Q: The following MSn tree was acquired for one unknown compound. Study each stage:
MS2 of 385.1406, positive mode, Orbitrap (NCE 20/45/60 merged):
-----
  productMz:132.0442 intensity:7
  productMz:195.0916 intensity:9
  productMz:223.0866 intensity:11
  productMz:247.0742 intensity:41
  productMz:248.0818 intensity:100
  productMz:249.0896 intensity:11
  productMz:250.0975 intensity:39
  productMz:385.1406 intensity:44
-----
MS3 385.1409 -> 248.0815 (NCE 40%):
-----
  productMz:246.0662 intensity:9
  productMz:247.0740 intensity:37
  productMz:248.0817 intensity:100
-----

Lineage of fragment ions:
C21H17N6O2+ -(C6H7N3O)-> C15H10N3O+
Q: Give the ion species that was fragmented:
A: [M+H]+
Q: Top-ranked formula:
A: C21H16N6O2
Q: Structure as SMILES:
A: O=C(Nc1cccc(Cn2nc3ccccn3c2=O)c1)c1ccc2cncn2c1
